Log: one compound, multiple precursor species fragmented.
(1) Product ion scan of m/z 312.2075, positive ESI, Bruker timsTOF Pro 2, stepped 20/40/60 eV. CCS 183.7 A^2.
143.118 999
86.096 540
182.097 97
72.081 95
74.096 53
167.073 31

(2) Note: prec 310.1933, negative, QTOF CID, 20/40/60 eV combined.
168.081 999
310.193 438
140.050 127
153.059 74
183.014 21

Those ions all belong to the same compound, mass 311.2002 from 312.2075 as [M+H]+, 311.2006 from 310.1933 as [M-H]-.
FORMULA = C19H25N3O
FRAGMENTS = from the [M-H]- precursor, 168.081 C12H10N-; 153.059 C11H7N-; 140.050 C10H6N-
SMILES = N1(CC(=O)N(CC)CC)CC=C(c2c[nH]c3ccccc23)CC1
